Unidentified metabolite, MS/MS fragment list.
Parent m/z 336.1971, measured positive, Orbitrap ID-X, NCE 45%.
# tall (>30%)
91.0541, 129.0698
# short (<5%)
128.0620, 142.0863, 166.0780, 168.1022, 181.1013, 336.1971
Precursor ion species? [M+H]+. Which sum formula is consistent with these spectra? C22H25NO2. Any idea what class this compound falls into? Benzene and substituted derivatives / Diphenylmethanes. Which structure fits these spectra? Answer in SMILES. O=C(O)C1CCCN(CCC=C(c2ccccc2)c2ccccc2)C1.
